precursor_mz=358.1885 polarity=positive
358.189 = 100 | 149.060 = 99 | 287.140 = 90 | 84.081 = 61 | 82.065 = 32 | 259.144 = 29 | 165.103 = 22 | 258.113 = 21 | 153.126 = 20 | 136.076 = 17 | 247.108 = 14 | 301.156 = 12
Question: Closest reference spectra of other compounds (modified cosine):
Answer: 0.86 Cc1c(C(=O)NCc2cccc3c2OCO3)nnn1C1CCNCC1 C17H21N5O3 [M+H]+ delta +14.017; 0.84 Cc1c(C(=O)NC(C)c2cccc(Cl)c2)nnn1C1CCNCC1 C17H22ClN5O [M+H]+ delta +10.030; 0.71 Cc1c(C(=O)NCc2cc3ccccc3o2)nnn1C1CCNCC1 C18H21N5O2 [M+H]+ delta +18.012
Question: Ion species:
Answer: [M+H]+
Question: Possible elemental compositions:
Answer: C13H26F3N5OS (+0.6 ppm), C18H23N5O3 (+3.2 ppm), C15H27ClF3N3O (+4.9 ppm); 44 CHNOPSFCl formulas within 10 ppm
Question: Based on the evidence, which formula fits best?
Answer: C18H23N5O3
Question: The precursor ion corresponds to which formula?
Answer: C18H24N5O3+
Question: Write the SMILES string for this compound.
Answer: Cc1c(C(=O)NC(C)c2ccc3c(c2)OCO3)nnn1C1CCNCC1
Question: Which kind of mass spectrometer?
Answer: Bruker timsTOF Pro 2
Question: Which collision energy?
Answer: 20 eV
Question: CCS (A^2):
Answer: 202.4
